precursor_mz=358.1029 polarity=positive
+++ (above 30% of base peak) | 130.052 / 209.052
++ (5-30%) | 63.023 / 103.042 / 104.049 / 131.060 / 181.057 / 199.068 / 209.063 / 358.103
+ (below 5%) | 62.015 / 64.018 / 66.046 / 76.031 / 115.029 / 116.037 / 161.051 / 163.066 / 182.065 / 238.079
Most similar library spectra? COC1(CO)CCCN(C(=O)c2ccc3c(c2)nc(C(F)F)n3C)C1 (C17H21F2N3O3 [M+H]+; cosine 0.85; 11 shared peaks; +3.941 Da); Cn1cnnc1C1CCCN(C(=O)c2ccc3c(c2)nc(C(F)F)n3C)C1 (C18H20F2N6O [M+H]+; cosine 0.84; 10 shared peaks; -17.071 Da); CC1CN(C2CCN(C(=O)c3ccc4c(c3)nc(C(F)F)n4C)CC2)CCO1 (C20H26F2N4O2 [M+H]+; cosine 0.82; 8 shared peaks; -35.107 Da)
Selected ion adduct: [M+H]+
Exact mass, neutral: 357.0959
Molecular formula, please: C15H17F2N3O3S
Equivalents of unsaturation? 8
Identify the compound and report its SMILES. Cn1c(C(F)F)nc2cc(C(=O)N3CCCS(=O)(=O)CC3)ccc21
Instrument: Orbitrap ID-X, MSn scans merged into one pseudo-MS2
Energy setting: NCE 20/30/40/60 merged
